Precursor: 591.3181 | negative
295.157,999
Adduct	[2M-H]-
Formula	C17H20N4O
Precursor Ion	C34H39N8O2-
Instrument	Bruker timsTOF Pro 2
Collision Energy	40 eV
Ccs	245.6
